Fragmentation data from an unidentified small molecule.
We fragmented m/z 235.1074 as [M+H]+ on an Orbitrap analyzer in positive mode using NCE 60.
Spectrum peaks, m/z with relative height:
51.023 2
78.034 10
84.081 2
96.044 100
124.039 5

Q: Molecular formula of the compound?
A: C12H14N2O3
Q: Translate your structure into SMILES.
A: c1cccnc1C(=O)N1CCCC(C(=O)O)C1
Q: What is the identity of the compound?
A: 1-(pyridine-2-carbonyl)piperidine-3-carboxylic acid
